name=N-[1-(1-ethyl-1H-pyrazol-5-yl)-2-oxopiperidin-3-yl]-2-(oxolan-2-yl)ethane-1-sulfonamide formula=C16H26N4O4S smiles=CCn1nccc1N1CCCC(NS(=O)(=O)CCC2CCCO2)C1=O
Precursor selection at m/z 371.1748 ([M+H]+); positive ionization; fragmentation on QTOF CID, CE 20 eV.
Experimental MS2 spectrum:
ions <- data.frame(mzs = c(81.0699, 97.0651, 163.0429, 165.0400, 209.1402, 371.1757),
  intensities = c(24, 8, 100, 5, 11, 70))
